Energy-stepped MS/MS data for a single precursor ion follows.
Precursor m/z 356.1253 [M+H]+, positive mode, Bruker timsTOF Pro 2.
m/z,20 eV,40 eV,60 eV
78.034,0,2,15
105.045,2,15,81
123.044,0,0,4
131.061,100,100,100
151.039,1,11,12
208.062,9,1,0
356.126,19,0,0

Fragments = 151.039 C8H7O3+, 131.061 C8H7N2+
Formula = C18H17N3O5
Smiles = O(CC(N)=O)c1ccc(C(=O)OCc2cn3ccccc3n2)cc1OC
